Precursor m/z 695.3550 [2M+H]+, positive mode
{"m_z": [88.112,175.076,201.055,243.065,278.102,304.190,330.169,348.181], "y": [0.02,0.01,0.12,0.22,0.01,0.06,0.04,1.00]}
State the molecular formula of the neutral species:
C19H25NO5
Predicted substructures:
carboxylic acid; lactam; benzene ring
What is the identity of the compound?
2-(2,3-dihydro-1,4-benzodioxin-5-yl)-1-(2,2-dimethylpropyl)-6-oxopiperidine-3-carboxylic acid
Putative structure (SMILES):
CC(C)(C)CN1C(=O)CCC(C(=O)O)C1c1cccc2c1OCCO2
Which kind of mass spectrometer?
Bruker timsTOF Pro 2
Energy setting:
stepped 20/40/60 eV
CCS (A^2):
275.0
